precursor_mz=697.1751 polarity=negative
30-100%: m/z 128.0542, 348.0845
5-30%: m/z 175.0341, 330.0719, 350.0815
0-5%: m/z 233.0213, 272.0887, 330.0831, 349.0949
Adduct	[2M-H]-
Formula	C16H19N3O2S2
Fragments	348.0845 C16H18N3O2S2-, 175.0341 C9H7N2S-, 128.0542 C6H10NS-
Groups	urea, benzene ring
Name	2,2-dimethyl-1-oxo-N-(3-phenyl-1,2-thiazol-5-yl)-1lambda4-thiomorpholine-4-carboxamide
Smiles	CC1(C)CN(C(=O)Nc2cc(-c3ccccc3)ns2)CCS1=O
Instrument	Bruker timsTOF Pro 2
Collision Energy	40 eV
Ccs	261.4
